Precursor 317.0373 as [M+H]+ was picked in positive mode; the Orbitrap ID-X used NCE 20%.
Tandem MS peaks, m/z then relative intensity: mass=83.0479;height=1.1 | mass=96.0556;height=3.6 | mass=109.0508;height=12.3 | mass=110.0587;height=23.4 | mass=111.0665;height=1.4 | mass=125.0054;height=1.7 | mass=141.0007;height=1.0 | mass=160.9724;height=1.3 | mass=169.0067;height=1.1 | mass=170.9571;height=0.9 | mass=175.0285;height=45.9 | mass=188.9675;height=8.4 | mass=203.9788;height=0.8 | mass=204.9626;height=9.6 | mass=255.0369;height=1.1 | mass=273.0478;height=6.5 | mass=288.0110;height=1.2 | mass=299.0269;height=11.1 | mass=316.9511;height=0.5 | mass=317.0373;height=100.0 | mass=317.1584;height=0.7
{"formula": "C10H12N4O4S2", "groups": "carboxylic acid; sulfonamide; thiophene", "smiles": "Cc1cc(S(=O)(=O)NCCc2ncn[nH]2)sc1C(=O)O"}
